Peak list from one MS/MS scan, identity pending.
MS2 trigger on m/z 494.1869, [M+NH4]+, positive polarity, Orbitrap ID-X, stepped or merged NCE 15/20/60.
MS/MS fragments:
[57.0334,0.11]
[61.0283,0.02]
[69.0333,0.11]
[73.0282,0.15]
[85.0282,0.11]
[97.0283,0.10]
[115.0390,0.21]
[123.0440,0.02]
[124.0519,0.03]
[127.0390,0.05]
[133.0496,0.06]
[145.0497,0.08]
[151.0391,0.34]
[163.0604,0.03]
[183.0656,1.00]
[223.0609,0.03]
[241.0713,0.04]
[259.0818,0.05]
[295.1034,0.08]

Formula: C20H28O13
Class: Carbohydrates and carbohydrate conjugates
Smiles: COc1ccc(C(=O)OC)c(OC2OC(COC3OCC(O)C(O)C3O)C(O)C(O)C2O)c1
Name: Primeverin
